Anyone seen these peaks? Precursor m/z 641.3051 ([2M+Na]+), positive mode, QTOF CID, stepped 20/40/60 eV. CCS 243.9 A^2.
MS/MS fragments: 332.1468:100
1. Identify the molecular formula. C16H23NO5
2. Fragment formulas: 332.1468 C16H23NNaO5+
3. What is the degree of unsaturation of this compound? 6
